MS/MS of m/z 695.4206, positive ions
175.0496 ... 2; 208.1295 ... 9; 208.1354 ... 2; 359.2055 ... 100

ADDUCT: [2M+Na]+
FORMULA: C17H28N4O3
PRECURSOR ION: C34H56N8NaO6+
SMILES: Cn1cc(CCNC(=O)N(CC2CCCO2)CC2CCCO2)cn1
NAME: 3-[2-(1-methyl-1H-pyrazol-4-yl)ethyl]-1,1-bis[(oxolan-2-yl)methyl]urea
INSTRUMENT: Bruker timsTOF Pro 2
COLLISION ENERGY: 60 eV
CCS: 261.2
